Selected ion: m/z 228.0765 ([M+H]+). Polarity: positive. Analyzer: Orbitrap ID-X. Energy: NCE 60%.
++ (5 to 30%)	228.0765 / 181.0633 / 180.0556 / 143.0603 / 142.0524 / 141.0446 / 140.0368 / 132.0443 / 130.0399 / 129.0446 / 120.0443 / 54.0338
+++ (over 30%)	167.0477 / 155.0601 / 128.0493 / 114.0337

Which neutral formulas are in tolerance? C12H9N3O2 (-1.1 ppm), C9H13ClF3N (+1.6 ppm), C7H10ClN7 (+2.7 ppm), C7H9F4N3O (+4.6 ppm)
Elemental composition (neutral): C12H9N3O2
Which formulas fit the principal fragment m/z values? 181.0633 C11H7N3+; 180.0556 C11H6N3+; 167.0477 C10H5N3+; 155.0601 C10H7N2+; 143.0603 C9H7N2+; 142.0524 C9H6N2+; 141.0446 C9H5N2+; 140.0368 C9H4N2+
Structure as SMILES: Cc1cc(C(=O)O)nn1-c1cccc(C#N)c1
